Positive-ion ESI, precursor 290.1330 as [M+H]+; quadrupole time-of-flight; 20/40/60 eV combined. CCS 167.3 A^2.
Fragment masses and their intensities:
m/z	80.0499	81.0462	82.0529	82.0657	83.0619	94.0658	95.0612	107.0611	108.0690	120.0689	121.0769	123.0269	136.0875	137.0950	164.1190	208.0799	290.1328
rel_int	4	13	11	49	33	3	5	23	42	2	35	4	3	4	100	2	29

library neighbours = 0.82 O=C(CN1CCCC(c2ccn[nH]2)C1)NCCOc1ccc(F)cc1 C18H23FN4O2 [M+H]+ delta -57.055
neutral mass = 289.1249
formula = C15H19N3OS
name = 1-{1-[2-(benzenesulfinyl)ethyl]azetidin-3-yl}-4-methyl-1H-pyrazole
smiles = Cc1cnn(C2CN(CCS(=O)c3ccccc3)C2)c1
